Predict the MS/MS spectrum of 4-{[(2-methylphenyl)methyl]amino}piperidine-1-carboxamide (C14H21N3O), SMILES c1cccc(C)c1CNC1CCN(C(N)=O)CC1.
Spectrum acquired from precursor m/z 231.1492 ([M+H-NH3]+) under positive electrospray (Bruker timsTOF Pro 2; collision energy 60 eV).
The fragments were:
[77.0386;100(C6H5+)  78.0463;3(C6H6+)  79.0540;46(C6H7+)  102.0443;4(C8H6+)  103.0540;30(C8H7+)  104.0622;3(C8H8+)  105.0697;88(C8H9+)]
